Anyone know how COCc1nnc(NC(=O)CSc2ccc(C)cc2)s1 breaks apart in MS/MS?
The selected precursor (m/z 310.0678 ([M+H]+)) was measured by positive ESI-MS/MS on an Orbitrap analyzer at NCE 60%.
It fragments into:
Big peaks (>30%) at m/z 44.9792,58.9947,114.0117,137.0416,146.0380.
Mid-size peaks (5-30%) at m/z 43.0289,45.0333,75.0008.
